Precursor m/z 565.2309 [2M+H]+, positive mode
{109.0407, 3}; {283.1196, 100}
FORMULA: C15H14N4O2
FRAGMENTS: 283.1196 C15H15N4O2+, 109.0407 C5H5N2O+
GROUPS: amide, benzene ring, pyrazole
SMILES: O=C(Nc1cc(-c2ncco2)ccc1C)c1cnn(C)c1
NAME: 1-methyl-N-[2-methyl-5-(1,3-oxazol-2-yl)phenyl]-1H-pyrazole-4-carboxamide
INSTRUMENT: Bruker timsTOF Pro 2
COLLISION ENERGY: 40 eV
CCS: 225.5
